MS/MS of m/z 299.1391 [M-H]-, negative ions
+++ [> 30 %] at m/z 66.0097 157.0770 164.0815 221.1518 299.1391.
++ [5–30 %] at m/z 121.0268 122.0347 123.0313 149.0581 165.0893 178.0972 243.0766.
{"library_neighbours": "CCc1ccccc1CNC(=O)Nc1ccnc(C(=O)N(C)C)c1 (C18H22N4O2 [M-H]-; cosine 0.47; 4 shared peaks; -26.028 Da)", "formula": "C12H21ClN6O", "smiles": "CC(C)Nc1nc(Cl)nc(N(CCCC)NC(C)=O)n1", "instrument": "Orbitrap ID-X, MSn scans merged into one pseudo-MS2", "collision_energy": "stepped or merged NCE 20/30/40/60"}
